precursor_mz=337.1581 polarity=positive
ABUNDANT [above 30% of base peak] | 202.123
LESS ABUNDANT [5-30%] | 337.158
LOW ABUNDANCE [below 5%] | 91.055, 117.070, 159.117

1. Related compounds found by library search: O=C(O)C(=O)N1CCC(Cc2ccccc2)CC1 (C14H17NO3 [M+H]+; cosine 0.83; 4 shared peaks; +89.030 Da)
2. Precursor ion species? [M+H]+
3. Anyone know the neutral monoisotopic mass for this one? 336.1508
4. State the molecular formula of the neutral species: C17H24N2O3S
5. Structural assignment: O=C(NC1CCS(=O)(=O)C1)N1CCC(Cc2ccccc2)CC1
6. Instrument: Orbitrap ID-X
7. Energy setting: 15% (normalized)
